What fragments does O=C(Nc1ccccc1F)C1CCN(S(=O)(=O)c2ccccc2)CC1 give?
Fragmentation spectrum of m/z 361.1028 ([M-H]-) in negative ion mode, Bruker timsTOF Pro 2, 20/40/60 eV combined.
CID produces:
Dominant [30-100%]	141.0017 [C6H5O2S-] 92.0498 [C6H6N-] 156.0156
Intermediate [5-30%]	156.0117 [C6H6NO2S-] 361.0992 [C18H18FN2O3S-]
Minor [0-5%]	143.0691 143.0616
CCS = 205.7
